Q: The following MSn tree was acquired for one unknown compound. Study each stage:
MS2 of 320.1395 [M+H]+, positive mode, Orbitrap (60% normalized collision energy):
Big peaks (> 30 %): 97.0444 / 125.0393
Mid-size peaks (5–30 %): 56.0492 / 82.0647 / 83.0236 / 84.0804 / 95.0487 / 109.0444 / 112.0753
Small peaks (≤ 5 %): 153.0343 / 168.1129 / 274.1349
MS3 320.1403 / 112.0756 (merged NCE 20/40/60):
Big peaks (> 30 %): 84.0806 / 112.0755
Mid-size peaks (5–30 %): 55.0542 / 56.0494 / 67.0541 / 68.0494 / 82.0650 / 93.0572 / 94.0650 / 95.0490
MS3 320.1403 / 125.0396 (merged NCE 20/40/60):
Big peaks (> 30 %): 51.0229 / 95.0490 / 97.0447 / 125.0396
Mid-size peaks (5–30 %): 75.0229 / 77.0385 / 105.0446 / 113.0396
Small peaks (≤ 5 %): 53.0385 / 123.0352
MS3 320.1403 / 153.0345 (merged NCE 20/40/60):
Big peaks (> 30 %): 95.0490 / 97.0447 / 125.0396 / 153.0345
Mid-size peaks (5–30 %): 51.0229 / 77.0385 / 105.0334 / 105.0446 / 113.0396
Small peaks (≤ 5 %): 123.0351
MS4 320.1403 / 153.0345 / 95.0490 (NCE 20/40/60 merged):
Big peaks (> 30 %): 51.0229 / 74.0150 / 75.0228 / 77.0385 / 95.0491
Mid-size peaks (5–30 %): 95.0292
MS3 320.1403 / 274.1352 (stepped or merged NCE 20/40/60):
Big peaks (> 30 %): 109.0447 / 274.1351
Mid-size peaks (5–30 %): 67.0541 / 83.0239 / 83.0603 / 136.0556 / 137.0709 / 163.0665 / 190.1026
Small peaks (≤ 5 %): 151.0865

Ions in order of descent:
C16H19FN3O3+, minus C10H9FN2O2 gives C6H10NO+
C16H19FN3O3+, minus C9H13N3O2 gives C7H6FO+
C16H19FN3O3+, minus C8H13N3O gives C8H6FO2+
C16H19FN3O3+, minus CH2O2 gives C15H17FN3O+
formula: C16H18FN3O3
smiles: Cc1noc(C2CCN(C(C(=O)O)c3ccccc3F)CC2)n1
